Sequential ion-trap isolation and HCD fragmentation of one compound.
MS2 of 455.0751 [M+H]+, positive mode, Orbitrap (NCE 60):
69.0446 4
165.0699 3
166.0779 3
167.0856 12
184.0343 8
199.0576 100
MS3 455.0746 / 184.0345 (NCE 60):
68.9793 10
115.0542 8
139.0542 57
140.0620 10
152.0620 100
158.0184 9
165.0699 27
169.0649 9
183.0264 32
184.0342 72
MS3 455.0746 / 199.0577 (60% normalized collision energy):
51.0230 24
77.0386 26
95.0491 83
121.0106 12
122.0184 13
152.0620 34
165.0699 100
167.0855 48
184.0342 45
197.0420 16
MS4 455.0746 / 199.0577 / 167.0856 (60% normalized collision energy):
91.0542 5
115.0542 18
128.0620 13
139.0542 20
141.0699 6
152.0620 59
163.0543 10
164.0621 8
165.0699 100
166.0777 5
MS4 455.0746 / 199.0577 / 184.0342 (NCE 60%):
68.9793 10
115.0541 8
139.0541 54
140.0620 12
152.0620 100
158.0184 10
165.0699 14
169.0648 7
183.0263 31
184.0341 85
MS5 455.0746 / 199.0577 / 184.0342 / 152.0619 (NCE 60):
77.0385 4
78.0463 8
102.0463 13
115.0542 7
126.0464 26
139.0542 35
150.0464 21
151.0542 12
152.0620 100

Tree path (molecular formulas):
C24H21Cl2N2OS+, minus C12H13Cl2N2O gives C12H8S+
C24H21Cl2N2OS+, minus C11H10Cl2N2O gives C13H11S+, minus S gives C13H11+
C24H21Cl2N2OS+, minus C11H10Cl2N2O gives C13H11S+, minus CH3 gives C12H8S+, minus S gives C12H8+
Formula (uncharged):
C24H20Cl2N2OS
Chemical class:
Organosulfur compounds > Thioethers > Aryl thioethers
Top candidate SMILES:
Clc1ccc(C(Cn2ccnc2)OCc2ccc(Sc3ccccc3)cc2)c(Cl)c1
Proposed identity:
Fenticonazole
